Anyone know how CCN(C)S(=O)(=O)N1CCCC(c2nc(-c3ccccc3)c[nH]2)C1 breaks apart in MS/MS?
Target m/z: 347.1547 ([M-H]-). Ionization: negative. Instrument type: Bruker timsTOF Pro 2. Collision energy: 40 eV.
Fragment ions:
**big peaks (30-100%)** 122.0279 / 156.0691 / 169.0773 / 226.1350 / 347.1543
**mid-size peaks (5-30%)** 64.9706 / 91.9814 / 137.0384 / 195.0926 / 197.1086 / 211.0882 / 224.1194
CCS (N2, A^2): 178.8
